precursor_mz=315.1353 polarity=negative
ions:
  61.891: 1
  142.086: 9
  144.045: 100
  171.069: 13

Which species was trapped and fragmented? [M-H]-
Formulas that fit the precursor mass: C17H20N2O4 (+0.9 ppm), C8H25N6O3PS (-6.5 ppm), C15H17FN6O (-7.0 ppm), C9H25ClN6O2S (-7.1 ppm), C12H26FO6P (-8.0 ppm); 47 CHNOPSFCl formulas within 10 ppm
Elemental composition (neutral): C17H20N2O4
SMILES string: O=C(O)CC1CCN(C(=O)CN2Cc3ccccc3C2=O)CC1
Which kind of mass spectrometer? Bruker timsTOF Pro 2
CE: 60 eV
Collision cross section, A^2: 182.2
